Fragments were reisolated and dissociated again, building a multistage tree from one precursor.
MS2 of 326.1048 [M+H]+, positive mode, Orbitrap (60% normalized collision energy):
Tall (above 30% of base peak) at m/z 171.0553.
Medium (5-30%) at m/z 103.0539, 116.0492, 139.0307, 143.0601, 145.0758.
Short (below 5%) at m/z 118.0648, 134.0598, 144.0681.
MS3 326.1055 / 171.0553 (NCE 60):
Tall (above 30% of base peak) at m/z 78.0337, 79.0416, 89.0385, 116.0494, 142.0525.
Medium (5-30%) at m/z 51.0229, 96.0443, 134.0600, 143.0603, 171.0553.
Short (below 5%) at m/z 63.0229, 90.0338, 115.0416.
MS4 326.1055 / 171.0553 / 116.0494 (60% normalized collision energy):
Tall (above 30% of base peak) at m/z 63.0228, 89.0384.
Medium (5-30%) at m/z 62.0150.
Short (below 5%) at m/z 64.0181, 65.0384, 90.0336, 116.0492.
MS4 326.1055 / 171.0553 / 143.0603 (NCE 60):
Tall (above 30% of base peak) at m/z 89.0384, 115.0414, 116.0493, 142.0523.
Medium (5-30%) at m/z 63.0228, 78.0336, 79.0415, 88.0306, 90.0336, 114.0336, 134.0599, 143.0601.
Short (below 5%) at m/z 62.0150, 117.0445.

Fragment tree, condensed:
C18H17ClN3O+, minus C8H10ClN gives C10H7N2O+, minus C2HNO gives C8H6N+
C18H17ClN3O+, minus C8H10ClN gives C10H7N2O+, minus CO gives C9H7N2+
Question: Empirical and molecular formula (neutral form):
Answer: C18H16ClN3O
Question: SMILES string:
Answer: O=C(NCCc1ccc(Cl)cc1)c1cccn1-c1cccnc1
Question: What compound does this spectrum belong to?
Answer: N-[2-(4-CHLOROPHENYL)ETHYL]-1-(PYRIDIN-3-YL)-1H-PYRROLE-2-CARBOXAMIDE
